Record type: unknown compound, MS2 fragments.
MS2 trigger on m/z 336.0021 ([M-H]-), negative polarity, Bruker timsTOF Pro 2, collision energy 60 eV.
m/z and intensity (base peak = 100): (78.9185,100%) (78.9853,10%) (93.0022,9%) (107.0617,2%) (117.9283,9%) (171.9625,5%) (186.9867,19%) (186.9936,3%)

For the [M-H]- case the neutral comes to 336.0021 + 1.0073 = 337.0094 Da.
Allowing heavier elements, C10H16BrN3O3S fits at -0.6 ppm (RDBE 4).
Given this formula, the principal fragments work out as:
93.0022 C2H5O2S-, loss of C8H10BrN3O
78.9853 CH3O2S-, loss of C9H12BrN3O
78.9185 Br-, loss of C10H15N3O3S; bromide
Substructures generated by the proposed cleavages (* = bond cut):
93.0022 *CS(C)(=O)=O
78.9853 *S(C)(=O)=O
Answer: C10H16BrN3O3S, C(CNC(=O)c1[nH]nc(C(C)C)c1Br)S(C)(=O)=O
